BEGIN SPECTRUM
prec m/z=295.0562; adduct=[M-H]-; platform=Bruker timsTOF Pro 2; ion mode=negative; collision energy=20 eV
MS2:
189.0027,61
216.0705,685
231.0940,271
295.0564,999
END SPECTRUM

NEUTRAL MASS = 296.0631
CANDIDATE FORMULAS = C21H9FO (-0.9 ppm), C13H13FN2O3S (+1.3 ppm), C13H13F5S (-7.9 ppm), C6H13F4N4O3P (-9.0 ppm), C10H15Cl2FN4O (+9.4 ppm); 60 CHNOPSFCl formulas within 10 ppm
FORMULA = C13H13FN2O3S
RDBE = 8
SMILES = COc1cc(S(=O)(=O)Nc2ncccc2C)ccc1F
